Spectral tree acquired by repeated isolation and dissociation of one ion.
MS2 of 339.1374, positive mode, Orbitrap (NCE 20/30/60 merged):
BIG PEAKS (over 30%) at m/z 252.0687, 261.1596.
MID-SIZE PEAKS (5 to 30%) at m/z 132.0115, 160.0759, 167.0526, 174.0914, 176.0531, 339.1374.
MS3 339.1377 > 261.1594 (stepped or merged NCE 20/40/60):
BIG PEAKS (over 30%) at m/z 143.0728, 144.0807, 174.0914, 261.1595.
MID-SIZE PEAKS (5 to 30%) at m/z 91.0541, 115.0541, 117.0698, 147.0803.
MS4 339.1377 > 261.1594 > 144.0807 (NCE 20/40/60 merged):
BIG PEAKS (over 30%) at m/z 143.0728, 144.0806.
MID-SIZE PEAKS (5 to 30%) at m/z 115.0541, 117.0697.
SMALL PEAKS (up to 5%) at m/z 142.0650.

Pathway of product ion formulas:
C16H23N2O4S+ -(CH2O2S)-> C15H21N2O2+ -(C5H11NO2)-> C10H10N+
Question: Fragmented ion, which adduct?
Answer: [M+H]+
Question: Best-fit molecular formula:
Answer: C16H22N2O4S
Question: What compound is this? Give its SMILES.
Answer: COc1ccc(C2NC(C(=O)O)CS2)cc1CN1CCOCC1
